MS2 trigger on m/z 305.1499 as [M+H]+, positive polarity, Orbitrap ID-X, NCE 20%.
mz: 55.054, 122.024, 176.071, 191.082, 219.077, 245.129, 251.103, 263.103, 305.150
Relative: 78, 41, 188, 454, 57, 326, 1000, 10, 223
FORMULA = C16H20N2O4
SMILES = COC(=O)C1CCCN1C(=O)c1ccnc(OCC2CC2)c1
